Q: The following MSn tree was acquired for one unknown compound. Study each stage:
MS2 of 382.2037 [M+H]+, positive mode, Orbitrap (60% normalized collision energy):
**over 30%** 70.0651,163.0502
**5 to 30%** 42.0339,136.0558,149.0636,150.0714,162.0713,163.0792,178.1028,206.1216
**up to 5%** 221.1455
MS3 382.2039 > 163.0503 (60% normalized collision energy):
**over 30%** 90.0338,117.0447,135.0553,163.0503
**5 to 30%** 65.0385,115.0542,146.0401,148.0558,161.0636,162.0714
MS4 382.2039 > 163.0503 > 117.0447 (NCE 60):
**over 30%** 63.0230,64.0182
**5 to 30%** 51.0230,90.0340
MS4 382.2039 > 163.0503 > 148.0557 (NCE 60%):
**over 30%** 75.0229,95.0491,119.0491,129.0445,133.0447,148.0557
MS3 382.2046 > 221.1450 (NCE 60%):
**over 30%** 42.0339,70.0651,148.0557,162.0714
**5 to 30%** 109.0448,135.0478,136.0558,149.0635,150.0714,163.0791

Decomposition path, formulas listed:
C21H25FN5O+ -(C8H7N3O)-> C13H18FN2+
formula	C21H24FN5O
smiles	c1cccn2cc(C(=O)NC(C)c3cc(F)ccc3N3CCN(C)CC3)nc12
